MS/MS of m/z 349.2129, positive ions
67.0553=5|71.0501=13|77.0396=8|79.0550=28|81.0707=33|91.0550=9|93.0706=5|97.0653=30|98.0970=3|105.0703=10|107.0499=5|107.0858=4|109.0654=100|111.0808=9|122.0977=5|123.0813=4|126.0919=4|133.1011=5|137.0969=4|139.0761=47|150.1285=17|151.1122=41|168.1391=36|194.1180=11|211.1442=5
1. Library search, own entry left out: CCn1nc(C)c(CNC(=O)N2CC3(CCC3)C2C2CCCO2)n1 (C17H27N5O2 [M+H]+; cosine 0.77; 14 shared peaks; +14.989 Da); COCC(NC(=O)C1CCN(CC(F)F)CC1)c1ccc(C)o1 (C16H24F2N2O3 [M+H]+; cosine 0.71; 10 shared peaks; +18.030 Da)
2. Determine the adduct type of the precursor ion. [M+H]+
3. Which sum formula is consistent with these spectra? C19H28N2O4
4. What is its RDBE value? 7
5. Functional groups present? methoxy; urea; furan
6. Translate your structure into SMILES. COCC(NC(=O)N1CC2(CCC2)C1C1CCCO1)c1ccc(C)o1
7. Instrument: Bruker timsTOF Pro 2
8. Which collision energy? 40 eV
9. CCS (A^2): 182.6
